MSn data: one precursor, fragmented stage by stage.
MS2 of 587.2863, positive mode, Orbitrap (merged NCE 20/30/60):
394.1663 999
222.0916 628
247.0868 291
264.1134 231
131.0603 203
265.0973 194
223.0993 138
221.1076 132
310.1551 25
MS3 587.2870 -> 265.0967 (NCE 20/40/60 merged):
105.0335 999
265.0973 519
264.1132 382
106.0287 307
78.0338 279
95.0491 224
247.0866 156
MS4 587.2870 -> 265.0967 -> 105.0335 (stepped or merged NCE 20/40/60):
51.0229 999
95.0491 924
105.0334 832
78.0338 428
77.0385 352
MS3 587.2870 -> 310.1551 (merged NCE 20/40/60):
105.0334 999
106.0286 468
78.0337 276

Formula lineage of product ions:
C34H35N8O2+ -(C18H22N6)-> C16H13N2O2+ -(C9H8N2O)-> C7H5O+
C34H35N8O2+ -(C16H15N5)-> C18H20N3O2+
{"adduct": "[M+H]+", "formula": "C34H34N8O2", "smiles": "Cc1ccc(NC(=O)c2ccc(CN(CCN(C)C)C(=O)c3cccnc3)cc2)cc1Nc1nccc(-c2cccnc2)n1", "name": "PDGFRalpha kinase inhibitor 1"}
